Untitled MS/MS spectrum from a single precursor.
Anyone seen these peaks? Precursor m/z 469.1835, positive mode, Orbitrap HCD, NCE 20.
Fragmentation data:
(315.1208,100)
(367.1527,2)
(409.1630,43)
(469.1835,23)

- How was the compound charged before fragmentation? [M+Na]+
- MolecularFormula: C24H30O8
- In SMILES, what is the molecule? c1occc1C1CC2(C(C)CC(=O)C3(COC(C)=O)C2CCCC32CO2)C(OC(C)=O)O1
- Any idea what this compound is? Gnaphalidin
